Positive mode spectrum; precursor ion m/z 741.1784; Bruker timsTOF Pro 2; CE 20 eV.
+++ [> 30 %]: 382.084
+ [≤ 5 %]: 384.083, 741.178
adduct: [2M+Na]+
formula: C17H17N3O4S
precursor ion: C34H34N6NaO8S2+
